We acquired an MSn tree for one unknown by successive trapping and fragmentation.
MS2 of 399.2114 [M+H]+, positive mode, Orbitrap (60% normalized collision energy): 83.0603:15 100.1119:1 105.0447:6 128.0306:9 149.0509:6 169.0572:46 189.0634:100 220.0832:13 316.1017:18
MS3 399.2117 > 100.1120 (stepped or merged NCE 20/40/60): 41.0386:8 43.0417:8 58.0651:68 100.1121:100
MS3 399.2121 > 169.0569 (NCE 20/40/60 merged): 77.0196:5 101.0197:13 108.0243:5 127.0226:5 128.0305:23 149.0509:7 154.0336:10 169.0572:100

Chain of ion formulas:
C18H26F3N6O+ -(C12H12F3N5O)-> C6H14N+
C18H26F3N6O+ -(C10H19FN4O)-> C8H7F2N2+
{"formula": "C18H25F3N6O", "smiles": "CCCN(CCC)C(=O)c1cc2n(n1)C(C(F)(F)F)CC(c1cnn(C)c1)N2"}
